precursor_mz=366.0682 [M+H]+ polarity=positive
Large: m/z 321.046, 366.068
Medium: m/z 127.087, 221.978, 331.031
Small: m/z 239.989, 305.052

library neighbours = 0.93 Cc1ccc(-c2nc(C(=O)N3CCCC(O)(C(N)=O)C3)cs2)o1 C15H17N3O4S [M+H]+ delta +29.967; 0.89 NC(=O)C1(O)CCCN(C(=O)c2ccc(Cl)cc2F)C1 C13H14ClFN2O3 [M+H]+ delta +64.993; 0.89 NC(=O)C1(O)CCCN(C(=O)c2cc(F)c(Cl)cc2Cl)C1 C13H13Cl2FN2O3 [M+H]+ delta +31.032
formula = C16H16ClN3O3S
fragments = 331.031 C16H12ClN2O2S+; 321.046 C15H14ClN2O2S+; 305.052 C15H14ClN2OS+; 221.978 C10H5ClNOS+; 127.087 C6H11N2O+
neutral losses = CH3NO (formamide (or NH3 + CO)) to 321.046
rdbe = 10
groups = amide, alcohol, benzene ring, piperidine, thiazole, aryl chloride
smiles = NC(=O)C1(O)CCCN(C(=O)c2csc(-c3cccc(Cl)c3)n2)C1
instrument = Bruker timsTOF Pro 2
collision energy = 20 eV
ccs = 178.1
